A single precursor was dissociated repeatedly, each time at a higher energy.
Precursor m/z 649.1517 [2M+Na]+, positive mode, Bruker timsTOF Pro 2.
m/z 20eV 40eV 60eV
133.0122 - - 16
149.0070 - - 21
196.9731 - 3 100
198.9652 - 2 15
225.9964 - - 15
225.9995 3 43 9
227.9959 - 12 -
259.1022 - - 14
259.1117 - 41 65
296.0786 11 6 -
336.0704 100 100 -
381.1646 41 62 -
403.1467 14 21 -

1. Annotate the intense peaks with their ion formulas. 336.0704 C14H19NNaO3S2+, 225.9995 C9H8NO2S2+
2. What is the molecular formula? C14H19NO3S2
3. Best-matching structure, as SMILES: CC(C)C(C)(O)CNS(=O)(=O)c1cc2ccccc2s1
4. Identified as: N-(2-hydroxy-2,3-dimethylbutyl)-1-benzothiophene-2-sulfonamide
